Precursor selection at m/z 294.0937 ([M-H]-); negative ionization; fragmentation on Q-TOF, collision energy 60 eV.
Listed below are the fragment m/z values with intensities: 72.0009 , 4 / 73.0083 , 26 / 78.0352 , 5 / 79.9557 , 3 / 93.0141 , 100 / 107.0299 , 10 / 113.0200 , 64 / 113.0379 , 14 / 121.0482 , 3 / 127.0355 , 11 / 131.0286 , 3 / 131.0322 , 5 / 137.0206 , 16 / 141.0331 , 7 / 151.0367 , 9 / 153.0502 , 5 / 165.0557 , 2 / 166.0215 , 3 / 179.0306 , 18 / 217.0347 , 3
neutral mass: 295.1020
precursor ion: C15H14F2NO3-
fragments: 137.0206 C8H3F2-, 113.0379 C9H5-, 113.0200 C6H3F2-, 93.0141 C6H2F-, 73.0083 C6H-
formula: C15H15F2NO3
rdbe: 8
groups: carboxylic acid, amide, benzene ring, aryl fluoride
smiles: O=C(O)CN(C(=O)C1CC1c1ccc(F)c(F)c1)C1CC1
name: 2-{N-cyclopropyl-1-[2-(3,4-difluorophenyl)cyclopropyl]formamido}acetic acid
